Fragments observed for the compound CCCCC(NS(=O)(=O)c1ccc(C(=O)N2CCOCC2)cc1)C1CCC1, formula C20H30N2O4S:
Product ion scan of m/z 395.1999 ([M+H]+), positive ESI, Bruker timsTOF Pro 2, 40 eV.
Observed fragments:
184.007 : 1.00 (C7H6NO3S+)
308.133 : 0.39 (C16H22NO3S+)
121.030 : 0.17
120.045 : 0.13 (C7H6NO+)
105.034 : 0.12 (C7H5O+)
244.170 : 0.12
156.012 : 0.03 (C6H6NO2S+)
